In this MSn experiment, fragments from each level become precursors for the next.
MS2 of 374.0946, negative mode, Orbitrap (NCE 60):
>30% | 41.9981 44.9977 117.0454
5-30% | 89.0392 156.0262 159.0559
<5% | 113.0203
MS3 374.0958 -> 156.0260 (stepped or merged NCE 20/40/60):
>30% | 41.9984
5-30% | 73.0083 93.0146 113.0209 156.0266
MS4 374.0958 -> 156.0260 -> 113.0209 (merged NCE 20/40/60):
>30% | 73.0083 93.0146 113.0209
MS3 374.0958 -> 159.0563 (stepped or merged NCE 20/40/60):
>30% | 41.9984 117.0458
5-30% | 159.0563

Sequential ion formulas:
C18H14F2N3O4- -(C9H7F2NO3)-> C9H7N2O-
ADDUCT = [M+HCOO]-
FORMULA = C17H13F2N3O2
SMILES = O=C(NCCc1nnc(-c2ccccc2)o1)c1ccc(F)c(F)c1
